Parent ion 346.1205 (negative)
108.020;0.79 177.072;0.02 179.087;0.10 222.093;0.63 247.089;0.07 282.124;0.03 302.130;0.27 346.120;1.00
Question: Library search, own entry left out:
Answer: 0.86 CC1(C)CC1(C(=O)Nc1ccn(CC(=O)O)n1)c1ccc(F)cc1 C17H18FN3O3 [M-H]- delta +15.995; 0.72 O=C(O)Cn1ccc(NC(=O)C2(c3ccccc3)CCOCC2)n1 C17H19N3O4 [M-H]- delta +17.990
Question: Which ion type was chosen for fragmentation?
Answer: [M-H]-
Question: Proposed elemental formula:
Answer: C17H18FN3O4
Question: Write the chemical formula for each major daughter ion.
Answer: 302.130 C16H17FN3O2-, 222.093 C12H13FNO2-, 108.020 C4H2N3O-
Question: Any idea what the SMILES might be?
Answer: O=C(O)Cn1ccc(NC(=O)C2(c3ccc(F)cc3)CCOCC2)n1
Question: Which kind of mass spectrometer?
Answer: Bruker timsTOF Pro 2
Question: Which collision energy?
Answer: stepped 20/40/60 eV
Question: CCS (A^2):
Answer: 179.9
